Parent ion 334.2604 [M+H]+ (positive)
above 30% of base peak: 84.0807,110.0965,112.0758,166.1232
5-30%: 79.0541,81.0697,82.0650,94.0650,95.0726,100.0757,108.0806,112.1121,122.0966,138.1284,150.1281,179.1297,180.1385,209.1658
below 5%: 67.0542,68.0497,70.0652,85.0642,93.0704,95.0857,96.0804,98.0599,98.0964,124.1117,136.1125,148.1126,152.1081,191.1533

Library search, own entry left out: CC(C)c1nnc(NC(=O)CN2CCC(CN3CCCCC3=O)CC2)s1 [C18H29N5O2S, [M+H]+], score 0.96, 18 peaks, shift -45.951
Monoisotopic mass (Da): 333.2529
What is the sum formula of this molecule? C18H31N5O
Which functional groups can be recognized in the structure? lactam, tertiary amine, piperidine
2D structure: CC(C)(C)n1ncnc1CN1CCC(CN2CCCCC2=O)CC1
MS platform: Bruker timsTOF Pro 2
Which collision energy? 60 eV
Collision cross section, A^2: 181.9
